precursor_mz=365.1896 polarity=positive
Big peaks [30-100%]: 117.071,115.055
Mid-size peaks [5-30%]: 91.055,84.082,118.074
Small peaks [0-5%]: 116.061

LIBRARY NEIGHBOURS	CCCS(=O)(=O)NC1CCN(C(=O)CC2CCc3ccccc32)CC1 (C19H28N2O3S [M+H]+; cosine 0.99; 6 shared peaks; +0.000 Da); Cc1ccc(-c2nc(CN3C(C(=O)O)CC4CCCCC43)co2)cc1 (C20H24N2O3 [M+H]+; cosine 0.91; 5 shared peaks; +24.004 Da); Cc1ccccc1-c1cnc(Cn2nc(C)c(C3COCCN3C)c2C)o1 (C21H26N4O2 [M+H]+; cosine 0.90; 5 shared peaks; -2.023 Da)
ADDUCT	[M+H]+
NEUTRAL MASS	364.1821
FORMULA	C19H28N2O3S
FRAGMENTS	117.071 C9H9+, 115.055 C9H7+, 91.055 C7H7+, 84.082 C5H10N+
DIAGNOSTIC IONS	91.055 = benzyl/tropylium, 84.082 = tetrahydropyridinium (piperidine type)
SMILES	CCN(C1CCN(C(=O)CC2CCc3ccccc32)CC1)S(C)(=O)=O
NAME	N-{1-[2-(2,3-dihydro-1H-inden-1-yl)acetyl]piperidin-4-yl}-N-ethylmethanesulfonamide
INSTRUMENT	Bruker timsTOF Pro 2
COLLISION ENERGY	60 eV
CCS	185.4
